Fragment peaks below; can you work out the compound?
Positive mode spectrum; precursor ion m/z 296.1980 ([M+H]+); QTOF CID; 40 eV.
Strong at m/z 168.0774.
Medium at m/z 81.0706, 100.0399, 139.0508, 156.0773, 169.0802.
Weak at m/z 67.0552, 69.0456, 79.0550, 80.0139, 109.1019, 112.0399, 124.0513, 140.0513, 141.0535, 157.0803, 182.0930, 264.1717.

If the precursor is [M+H]+, then M = 296.1980 - 1.0073 = 295.1907 Da.
10 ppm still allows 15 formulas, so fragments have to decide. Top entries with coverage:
C15H25N3O3 +3.8 ppm, 92%
C10H26ClN7O +6.7 ppm, 68%
C9H26N7O2P +7.3 ppm, 18%
C8H22FN9O2 +9.1 ppm, 16%
On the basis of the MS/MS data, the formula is C15H25N3O3 (+3.8 ppm; 5 rings and double bonds).
Subformula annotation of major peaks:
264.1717 C14H22N3O2+, loss of methanol (CH4O)
168.0774 C7H10N3O2+, loss of C8H16O
156.0773 C6H10N3O2+, loss of C9H16O
139.0508 C6H7N2O2+, loss of C9H19NO
109.1019 C8H13+, loss of C7H13N3O3
81.0706 C6H9+, loss of C9H17N3O3
79.0550 C6H7+, loss of C9H19N3O3
67.0552 C5H7+, loss of C10H19N3O3
Thus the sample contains 4,6-dimethoxy-N-[2-(4-methoxycyclohexyl)ethyl]pyrimidin-2-amine (C15H25N3O3), drawn as C1CC(OC)CCC1CCNc1nc(OC)cc(OC)n1.
